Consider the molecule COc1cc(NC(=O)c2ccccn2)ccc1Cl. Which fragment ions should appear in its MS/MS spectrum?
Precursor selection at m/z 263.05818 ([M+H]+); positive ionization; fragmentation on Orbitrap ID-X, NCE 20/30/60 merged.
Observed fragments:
51.02280 3
78.03360 10
95.04887 6
96.04410 100
124.03905 48
125.98653 5
129.01004 2
139.00543 2
245.04803 42
263.05881 24
